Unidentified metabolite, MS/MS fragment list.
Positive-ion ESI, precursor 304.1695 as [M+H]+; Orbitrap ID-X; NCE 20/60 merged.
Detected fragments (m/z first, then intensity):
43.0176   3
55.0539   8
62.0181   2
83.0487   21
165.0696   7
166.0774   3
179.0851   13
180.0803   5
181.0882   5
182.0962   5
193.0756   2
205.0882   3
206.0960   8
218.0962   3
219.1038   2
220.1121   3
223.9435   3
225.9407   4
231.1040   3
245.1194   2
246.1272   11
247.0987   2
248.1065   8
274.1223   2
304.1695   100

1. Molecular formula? C21H21NO
2. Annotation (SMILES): CC1(C)CC(=O)C=C(Nc2ccc3c(c2)Cc2ccccc2-3)C1
